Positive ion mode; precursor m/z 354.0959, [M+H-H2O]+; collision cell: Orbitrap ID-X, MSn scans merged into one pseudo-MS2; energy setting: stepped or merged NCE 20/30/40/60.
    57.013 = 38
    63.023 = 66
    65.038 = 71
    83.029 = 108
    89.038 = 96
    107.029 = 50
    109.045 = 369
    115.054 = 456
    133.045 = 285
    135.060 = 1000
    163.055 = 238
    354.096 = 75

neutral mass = 371.0991
candidate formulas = C20H18FNO3S (+0.1 ppm), C12H19F6NO3S (+0.6 ppm), C18H20F3NS2 (+0.7 ppm), C14H24Cl2FN3OS (-2.5 ppm), C21H11F2N5 (+2.5 ppm); 58 CHNOPSFCl formulas within 5 ppm
formula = C20H18FNO3S
diagnostic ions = 109.045 = fluorobenzyl
smiles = O=C(NCC(O)c1ccc(-c2ccco2)s1)C1(c2ccc(F)cc2)CC1
